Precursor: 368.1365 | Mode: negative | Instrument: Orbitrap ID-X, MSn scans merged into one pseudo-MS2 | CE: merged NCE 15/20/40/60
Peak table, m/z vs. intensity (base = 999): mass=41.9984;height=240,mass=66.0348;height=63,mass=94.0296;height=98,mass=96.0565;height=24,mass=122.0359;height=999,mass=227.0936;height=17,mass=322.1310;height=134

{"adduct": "[M+HCOO]-", "formula": "C17H17N5O2", "smiles": "c1cc(Cn2ccccc2=O)ccc1NC(=O)Nc1[nH]ncc1C"}
